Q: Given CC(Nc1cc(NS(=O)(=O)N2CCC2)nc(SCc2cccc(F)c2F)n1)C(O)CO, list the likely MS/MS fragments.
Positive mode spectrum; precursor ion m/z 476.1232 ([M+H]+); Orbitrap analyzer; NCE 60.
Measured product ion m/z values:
58.065 (402),
71.049 (58),
71.060 (51),
73.039 (138),
99.055 (212),
127.035 (999),
143.081 (368),
167.039 (46)
